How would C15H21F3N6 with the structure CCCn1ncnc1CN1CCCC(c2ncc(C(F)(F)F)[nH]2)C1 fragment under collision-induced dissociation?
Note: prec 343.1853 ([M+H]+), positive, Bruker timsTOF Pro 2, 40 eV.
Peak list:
#m/e, RelativeIntensity [%], Annotation
96.082, 5, C6H10N+
163.048, 28, C6H6F3N2+
189.064, 10, C8H8F3N2+
232.106, 100, C10H13F3N3+
CCS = 173.1
